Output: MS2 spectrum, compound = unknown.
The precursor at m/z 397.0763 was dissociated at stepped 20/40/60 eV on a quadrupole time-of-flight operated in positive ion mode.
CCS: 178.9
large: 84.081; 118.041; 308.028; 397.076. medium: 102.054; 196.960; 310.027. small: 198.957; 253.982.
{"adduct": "[M+H]+", "formula": "C17H21BrN2O4", "groups": "carboxylic acid, amide, tertiary amine, benzene ring, piperidine, aryl bromide", "smiles": "CN(CC(=O)O)C1CCN(C(=O)C2COc3ccc(Br)cc32)CC1"}
